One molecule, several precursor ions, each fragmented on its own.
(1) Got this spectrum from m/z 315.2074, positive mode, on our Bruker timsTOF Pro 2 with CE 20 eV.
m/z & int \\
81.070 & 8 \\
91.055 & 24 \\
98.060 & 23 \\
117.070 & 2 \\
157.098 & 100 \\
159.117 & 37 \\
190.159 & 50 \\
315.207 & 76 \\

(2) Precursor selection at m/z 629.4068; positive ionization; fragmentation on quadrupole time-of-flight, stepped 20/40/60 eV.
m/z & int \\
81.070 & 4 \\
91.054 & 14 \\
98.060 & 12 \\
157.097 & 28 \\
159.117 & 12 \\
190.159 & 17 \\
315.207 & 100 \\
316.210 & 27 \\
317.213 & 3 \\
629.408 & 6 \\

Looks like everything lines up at 314.2001 from 315.2074 as [M+H]+, 314.1998 from 629.4068 as [2M+H]+ neutral.
{"formula": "C19H26N2O2", "fragments": "from the [2M+H]+ precursor, 315.207 C19H27N2O2+; 190.159 C13H20N+; 159.117 C12H15+; 157.097 C7H13N2O2+; 91.054 C7H7+", "smiles": "CN(C(=O)C1CCCC(=O)N1)C1CCCCC1c1ccccc1"}
